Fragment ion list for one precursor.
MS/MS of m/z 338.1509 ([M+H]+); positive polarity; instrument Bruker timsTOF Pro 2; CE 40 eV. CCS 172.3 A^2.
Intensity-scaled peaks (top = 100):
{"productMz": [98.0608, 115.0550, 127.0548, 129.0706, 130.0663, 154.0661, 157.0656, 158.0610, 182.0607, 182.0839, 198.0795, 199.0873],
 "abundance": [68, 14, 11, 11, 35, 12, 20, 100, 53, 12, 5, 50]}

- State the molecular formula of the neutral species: C19H19N3O3
- SMILES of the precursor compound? O=C1CCCC(Cc2nc(COc3ccc4ccccc4c3)no2)N1
